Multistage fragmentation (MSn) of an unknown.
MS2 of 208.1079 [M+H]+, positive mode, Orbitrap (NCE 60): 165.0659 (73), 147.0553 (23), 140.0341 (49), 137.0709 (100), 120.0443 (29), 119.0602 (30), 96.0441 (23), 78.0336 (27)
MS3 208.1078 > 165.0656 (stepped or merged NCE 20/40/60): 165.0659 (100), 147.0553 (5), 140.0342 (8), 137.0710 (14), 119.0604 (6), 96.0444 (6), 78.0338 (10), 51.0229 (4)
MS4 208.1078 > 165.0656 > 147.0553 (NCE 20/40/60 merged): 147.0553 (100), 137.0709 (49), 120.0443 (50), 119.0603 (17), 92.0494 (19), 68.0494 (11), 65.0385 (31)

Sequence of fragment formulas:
C10H14N3O2+ -(C2H5N)-> C8H9N2O2+ -(H2O)-> C8H7N2O+
{"formula": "C10H13N3O2", "smiles": "O=C(O)c1ccc(N2CCNCC2)nc1"}
